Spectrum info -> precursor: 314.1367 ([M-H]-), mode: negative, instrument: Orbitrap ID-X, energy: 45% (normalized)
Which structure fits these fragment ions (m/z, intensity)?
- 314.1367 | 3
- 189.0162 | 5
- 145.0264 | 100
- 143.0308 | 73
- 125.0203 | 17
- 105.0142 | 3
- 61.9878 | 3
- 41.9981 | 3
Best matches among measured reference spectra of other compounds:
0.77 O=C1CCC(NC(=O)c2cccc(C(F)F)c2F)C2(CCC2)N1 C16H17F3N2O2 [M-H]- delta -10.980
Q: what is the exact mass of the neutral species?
315.1446
What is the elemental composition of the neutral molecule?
C16H20F3NO2
Suggested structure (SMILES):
CC(C)(NC(=O)c1ccc(C(F)F)c(F)c1)C1CCOCC1
